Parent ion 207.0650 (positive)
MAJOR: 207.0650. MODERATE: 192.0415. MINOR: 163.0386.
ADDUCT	[M+H]+
NEUTRAL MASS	206.0579
FORMULA	C11H10O4
PRECURSOR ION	C11H11O4+
RDBE	7
NP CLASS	Shikimates and Phenylpropanoids; Coumarins
SMILES	COc1ccc2ccc(=O)oc2c1OC
NAME	7,8-Dimethoxycoumarin
INSTRUMENT	Orbitrap ID-X
COLLISION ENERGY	20% (normalized)
